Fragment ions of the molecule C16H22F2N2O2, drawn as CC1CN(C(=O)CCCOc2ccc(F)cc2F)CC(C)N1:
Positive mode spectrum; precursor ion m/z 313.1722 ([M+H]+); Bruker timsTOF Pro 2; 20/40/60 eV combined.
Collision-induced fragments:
(98.097 13) [C6H12N+], (99.068 2) [C5H9NO+], (101.020 3) [C5H3F2+], (113.020 3) [C6H3F2+], (113.108 6) [C6H13N2+], (115.036 2) [C6H5F2+], (115.123 100) [C6H15N2+], (129.015 5) [C6H3F2O+], (143.031 7) [C7H5F2O+], (157.046 8) [C8H7F2O+], (183.150 27) [C10H19N2O+], (199.057 14) [C10H9F2O2+], (256.115 15) [C13H16F2NO2+], (296.146 7) [C16H20F2NO2+], (313.173 92) [C16H23F2N2O2+]
